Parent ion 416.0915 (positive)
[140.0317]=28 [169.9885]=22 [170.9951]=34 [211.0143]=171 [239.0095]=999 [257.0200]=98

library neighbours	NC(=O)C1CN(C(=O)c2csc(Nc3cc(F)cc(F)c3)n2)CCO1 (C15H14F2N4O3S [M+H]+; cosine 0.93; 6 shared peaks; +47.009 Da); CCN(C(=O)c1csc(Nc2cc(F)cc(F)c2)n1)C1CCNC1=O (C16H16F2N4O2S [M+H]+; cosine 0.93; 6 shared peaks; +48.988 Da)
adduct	[M+H]+
formula	C17H19F2N3O3S2
precursor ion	C17H20F2N3O3S2+
fragments	239.0095 C10H5F2N2OS+
rdbe	9
smiles	c1(C(=O)N2CCC(CS(C)(=O)=O)CC2)csc(Nc2cc(F)cc(F)c2)n1
instrument	Bruker timsTOF Pro 2
collision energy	40 eV
ccs	193.1
